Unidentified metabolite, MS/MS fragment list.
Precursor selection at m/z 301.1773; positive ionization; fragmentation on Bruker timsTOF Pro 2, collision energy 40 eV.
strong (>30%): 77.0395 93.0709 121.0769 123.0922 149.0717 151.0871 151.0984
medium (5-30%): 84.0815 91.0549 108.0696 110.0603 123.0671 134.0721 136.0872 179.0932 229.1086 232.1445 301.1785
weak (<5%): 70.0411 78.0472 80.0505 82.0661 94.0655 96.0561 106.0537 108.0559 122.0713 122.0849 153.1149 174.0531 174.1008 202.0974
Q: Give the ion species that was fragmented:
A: [M+H]+
Q: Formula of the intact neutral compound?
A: C15H20N6O
Q: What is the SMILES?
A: CCc1nnc(C)cc1C(=O)N1CCCCC1c1nc[nH]n1
